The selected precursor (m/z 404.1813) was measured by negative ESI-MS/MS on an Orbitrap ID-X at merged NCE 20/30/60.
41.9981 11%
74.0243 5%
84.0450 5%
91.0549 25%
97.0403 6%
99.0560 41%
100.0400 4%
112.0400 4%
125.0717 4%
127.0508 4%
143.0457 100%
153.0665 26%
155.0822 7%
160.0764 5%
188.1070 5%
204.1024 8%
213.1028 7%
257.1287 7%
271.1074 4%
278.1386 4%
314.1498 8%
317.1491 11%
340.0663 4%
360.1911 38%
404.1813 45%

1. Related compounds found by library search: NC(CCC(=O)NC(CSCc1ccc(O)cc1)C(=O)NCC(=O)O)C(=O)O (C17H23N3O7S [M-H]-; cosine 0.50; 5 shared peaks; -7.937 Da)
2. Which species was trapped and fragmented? [M-H]-
3. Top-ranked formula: C20H27N3O6
4. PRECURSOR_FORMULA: C20H26N3O6-
5. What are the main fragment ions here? 360.1911 C19H26N3O4-; 153.0665 C7H9N2O2-; 143.0457 C5H7N2O3-; 99.0560 C4H7N2O-; 91.0549 C7H7-
6. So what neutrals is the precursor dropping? CO2 (carbon dioxide) to 360.1911
7. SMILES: CCOC(=O)C(CCc1ccccc1)NC(C)C(=O)N1C(=O)N(C)CC1C(=O)O
8. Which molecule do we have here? imidapril
